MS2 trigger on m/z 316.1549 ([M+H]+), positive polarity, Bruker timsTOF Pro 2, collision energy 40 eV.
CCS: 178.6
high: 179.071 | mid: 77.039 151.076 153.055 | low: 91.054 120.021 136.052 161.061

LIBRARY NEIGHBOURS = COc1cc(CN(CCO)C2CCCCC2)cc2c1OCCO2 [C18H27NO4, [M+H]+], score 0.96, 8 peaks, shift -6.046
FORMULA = C18H21NO4
FRAGMENTS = 179.071 C10H11O3+; 153.055 C8H9O3+; 151.076 C9H11O2+
SMILES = COc1cc(CNCc2ccccc2CO)cc2c1OCCO2
